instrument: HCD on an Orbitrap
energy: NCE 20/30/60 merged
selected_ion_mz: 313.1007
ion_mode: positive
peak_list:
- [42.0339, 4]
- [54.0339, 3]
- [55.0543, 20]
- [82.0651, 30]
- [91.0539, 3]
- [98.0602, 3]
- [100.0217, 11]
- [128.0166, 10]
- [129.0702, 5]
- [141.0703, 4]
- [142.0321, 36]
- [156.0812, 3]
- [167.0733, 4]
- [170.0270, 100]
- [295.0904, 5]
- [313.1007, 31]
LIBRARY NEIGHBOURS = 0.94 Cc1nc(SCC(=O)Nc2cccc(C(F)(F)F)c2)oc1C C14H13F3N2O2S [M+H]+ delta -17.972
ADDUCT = [M+H]+
CANDIDATE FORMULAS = C17H16N2O2S (+0.6 ppm), C17H13F5 (-1.0 ppm), C12H17ClN6S (+3.3 ppm); 28 CHNOPSFCl formulas within 5 ppm
FORMULA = C17H16N2O2S
FRAGMENTS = 170.0270 C7H8NO2S+, 142.0321 C6H8NOS+, 100.0217 C4H6NS+
SMILES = Cc1nc(SCC(=O)Nc2cccc3ccccc23)oc1C
NAME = 2-[(4,5-dimethyl-1,3-oxazol-2-yl)sulfanyl]-N-(1-naphthyl)acetamide
